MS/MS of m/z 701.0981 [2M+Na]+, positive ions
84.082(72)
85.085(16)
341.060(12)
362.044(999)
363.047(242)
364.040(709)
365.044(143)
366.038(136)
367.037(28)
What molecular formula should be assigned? C15H15Cl2N3O2
Diagnostic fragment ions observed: 84.082 = tetrahydropyridinium (piperidine type)
Q: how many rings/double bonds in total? 9
Q: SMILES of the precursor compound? c1(Cl)cccc(CC(=O)N2CCCCC2c2ncon2)c1Cl
Instrument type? Bruker timsTOF Pro 2
CE: stepped 20/40/60 eV
Collision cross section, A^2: 233.2
